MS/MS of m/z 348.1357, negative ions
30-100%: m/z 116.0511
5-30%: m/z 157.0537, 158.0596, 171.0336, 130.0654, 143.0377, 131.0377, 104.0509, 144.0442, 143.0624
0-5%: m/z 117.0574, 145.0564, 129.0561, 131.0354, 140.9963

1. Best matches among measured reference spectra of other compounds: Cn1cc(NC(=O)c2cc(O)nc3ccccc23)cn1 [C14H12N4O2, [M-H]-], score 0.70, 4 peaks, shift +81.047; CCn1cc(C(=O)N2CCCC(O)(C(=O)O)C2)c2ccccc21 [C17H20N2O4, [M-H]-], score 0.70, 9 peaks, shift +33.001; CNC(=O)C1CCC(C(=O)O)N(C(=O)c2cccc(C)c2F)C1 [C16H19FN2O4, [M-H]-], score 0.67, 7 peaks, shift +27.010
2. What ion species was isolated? [M-H]-
3. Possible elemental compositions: C20H19N3O3 (+1.0 ppm), C15H20ClN7O (+3.4 ppm), C18H18F3N3O (+8.0 ppm); 65 CHNOPSFCl formulas within 10 ppm
4. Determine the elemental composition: C20H19N3O3
5. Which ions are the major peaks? 171.0336 C10H5NO2-, 157.0537 C10H7NO-, 143.0377 C9H5NO-, 130.0654 C9H8N-, 116.0511 C8H6N-
6. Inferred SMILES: COc1cccc2[nH]cc(CC(=O)N3c4ccccc4CC3C(N)=O)c12
7. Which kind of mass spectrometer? Bruker timsTOF Pro 2
8. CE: 60 eV
9. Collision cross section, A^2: 179.6
